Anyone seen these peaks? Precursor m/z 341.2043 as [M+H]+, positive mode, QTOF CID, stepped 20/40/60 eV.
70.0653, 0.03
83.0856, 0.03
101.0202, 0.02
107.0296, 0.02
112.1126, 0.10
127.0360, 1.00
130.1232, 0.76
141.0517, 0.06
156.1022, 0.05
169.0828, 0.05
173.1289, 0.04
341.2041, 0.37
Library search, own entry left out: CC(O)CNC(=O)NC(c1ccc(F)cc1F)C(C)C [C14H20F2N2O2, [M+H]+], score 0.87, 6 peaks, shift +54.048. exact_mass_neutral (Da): 340.1962. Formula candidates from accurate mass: C11H26F2N8S (+0.3 ppm), C18H26F2N2O2 (+2.3 ppm), C14H33N2O3PS (+6.1 ppm), C20H33ClS (-6.2 ppm); 32 CHNOPSFCl formulas within 10 ppm. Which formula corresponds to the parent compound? C18H26F2N2O2. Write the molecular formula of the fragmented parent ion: C18H27F2N2O2+. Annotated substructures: alcohol, urea, benzene ring, piperidine, aryl fluoride. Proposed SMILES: CC(C)C(NC(=O)N1CCC(C)(CO)CC1)c1ccc(F)cc1F. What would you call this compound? N-[1-(2,4-difluorophenyl)-2-methylpropyl]-4-(hydroxymethyl)-4-methylpiperidine-1-carboxamide.
